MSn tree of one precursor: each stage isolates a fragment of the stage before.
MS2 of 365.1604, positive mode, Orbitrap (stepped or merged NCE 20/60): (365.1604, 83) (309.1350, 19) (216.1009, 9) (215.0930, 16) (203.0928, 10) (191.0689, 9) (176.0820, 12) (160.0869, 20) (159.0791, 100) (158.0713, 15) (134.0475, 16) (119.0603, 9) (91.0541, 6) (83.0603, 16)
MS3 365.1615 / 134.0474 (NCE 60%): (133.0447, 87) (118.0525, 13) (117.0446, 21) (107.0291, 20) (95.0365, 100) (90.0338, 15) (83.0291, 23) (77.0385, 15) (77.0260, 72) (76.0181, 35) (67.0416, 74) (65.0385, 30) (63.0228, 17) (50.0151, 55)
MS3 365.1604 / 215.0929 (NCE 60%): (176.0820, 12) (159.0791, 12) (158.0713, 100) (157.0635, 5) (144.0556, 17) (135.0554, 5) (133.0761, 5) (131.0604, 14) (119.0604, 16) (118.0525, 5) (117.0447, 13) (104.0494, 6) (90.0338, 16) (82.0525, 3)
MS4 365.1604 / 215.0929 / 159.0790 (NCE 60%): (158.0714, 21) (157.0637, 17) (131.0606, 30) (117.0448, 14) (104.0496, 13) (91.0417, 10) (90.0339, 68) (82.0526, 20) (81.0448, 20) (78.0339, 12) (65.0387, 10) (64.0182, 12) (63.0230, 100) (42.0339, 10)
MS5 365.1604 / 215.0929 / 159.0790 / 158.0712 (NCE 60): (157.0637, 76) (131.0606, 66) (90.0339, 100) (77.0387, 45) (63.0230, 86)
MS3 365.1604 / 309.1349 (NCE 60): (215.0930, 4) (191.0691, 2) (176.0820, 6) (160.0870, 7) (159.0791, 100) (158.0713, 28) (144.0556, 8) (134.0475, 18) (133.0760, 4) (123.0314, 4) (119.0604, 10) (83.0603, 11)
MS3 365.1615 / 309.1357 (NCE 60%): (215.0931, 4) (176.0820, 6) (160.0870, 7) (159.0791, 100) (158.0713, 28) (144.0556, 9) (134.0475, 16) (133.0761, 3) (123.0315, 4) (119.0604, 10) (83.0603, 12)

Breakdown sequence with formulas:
C20H21N4O3+, minus C13H15N2O2 gives C7H6N2O+
C20H21N4O3+, minus C9H10O2 gives C11H11N4O+, minus C2H2NO gives C9H9N3+, minus H gives C9H8N3+
C20H21N4O3+, minus C3H4O gives C17H17N4O2+
C20H21N4O3+, minus C3H4O gives C17H17N4O2+
1. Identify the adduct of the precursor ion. [M+H]+
2. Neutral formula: C20H20N4O3
3. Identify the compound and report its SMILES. Cc1nccn1-c1ccnc(C(=O)NCCc2ccc3c(c2)OCCO3)c1
